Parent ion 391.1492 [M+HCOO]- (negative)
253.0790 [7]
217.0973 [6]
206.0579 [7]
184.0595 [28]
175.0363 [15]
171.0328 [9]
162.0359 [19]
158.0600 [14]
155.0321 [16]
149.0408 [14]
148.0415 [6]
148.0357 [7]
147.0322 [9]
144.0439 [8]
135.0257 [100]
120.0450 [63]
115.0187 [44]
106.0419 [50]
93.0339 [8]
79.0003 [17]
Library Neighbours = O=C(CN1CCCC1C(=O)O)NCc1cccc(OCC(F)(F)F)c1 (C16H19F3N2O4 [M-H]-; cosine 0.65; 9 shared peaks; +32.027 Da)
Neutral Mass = 346.1504
Candidate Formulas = C16H21F3N2O3 (+1.6 ppm), C20H24FO2P (+3.5 ppm), C18H22N2O5 (-5.4 ppm); 65 CHNOPSFCl formulas within 10 ppm
Formula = C16H21F3N2O3
Fragments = 135.0257 C8H4FO-; 120.0450 C7H6NO-; 106.0419 C7H6O-
Rdbe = 6
Smiles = CC1OCCC1NCC(=O)NCc1cccc(OCC(F)(F)F)c1
Instrument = Bruker timsTOF Pro 2
Collision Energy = 60 eV
Ccs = 184.6
